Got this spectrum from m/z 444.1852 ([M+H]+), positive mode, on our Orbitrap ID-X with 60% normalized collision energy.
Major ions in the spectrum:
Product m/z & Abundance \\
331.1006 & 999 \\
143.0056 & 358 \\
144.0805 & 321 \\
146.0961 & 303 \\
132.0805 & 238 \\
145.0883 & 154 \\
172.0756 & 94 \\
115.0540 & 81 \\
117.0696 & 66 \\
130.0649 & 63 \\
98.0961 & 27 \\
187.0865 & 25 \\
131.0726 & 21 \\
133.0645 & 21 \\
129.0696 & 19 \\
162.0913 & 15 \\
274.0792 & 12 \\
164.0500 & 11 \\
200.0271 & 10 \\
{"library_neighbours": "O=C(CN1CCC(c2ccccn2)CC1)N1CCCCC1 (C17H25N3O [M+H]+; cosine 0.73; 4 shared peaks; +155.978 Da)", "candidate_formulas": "C24H27ClFN3O2 (+0.8 ppm), C18H28F3NO8 (+2.8 ppm), C15H31F5N3O2PS (-3.5 ppm); 84 CHNOPSFCl formulas within 5 ppm", "formula": "C24H27ClFN3O2", "precursor_ion": "C24H28ClFN3O2+", "smiles": "O=C(CN1CCc2ccccc2C1C(=O)N1CCCCC1)NCc1ccc(F)cc1Cl", "name": "N-[(2-CHLORO-4-FLUOROPHENYL)METHYL]-2-[1-(PIPERIDINE-1-CARBONYL)-1,2,3,4-TETRAHYDROISOQUINOLIN-2-YL]ACETAMIDE"}
